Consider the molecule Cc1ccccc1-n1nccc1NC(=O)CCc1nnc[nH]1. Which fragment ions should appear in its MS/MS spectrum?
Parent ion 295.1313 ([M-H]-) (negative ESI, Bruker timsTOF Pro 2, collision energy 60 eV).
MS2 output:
M/Z	int
65.0147	0.15
94.0418	1.00
95.0253	0.15
122.0369	0.08
CCS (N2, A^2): 168.6
